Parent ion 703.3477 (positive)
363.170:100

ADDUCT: [2M+Na]+
NEUTRAL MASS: 340.1787
FORMULA: C20H24N2O3
PRECURSOR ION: C40H48N4NaO6+
INSTRUMENT: Bruker timsTOF Pro 2
COLLISION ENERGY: stepped 20/40/60 eV
CCS: 254.7
